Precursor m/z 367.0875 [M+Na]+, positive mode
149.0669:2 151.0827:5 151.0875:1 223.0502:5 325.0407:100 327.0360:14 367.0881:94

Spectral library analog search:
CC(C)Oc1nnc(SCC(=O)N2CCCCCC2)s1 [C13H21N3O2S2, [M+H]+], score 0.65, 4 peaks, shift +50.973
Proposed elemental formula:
C13H20N4O3S2
What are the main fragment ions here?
325.0407 C10H14N4NaO3S2+
RDBE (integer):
6
Propose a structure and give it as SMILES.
CC(C)Oc1nnc(SCC(=O)NCC(=O)N2CCCC2)s1
Library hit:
N-[2-oxo-2-(pyrrolidin-1-yl)ethyl]-2-{[5-(propan-2-yloxy)-1,3,4-thiadiazol-2-yl]sulfanyl}acetamide
MS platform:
Bruker timsTOF Pro 2
Collision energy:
stepped 20/40/60 eV
Collision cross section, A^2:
185.3
